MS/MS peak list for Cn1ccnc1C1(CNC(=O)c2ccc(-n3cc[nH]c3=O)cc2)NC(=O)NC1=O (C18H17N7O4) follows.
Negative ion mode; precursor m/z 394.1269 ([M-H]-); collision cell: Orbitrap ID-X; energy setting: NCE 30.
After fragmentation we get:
strong (>30%): 179.0573
medium (5-30%): 41.9982
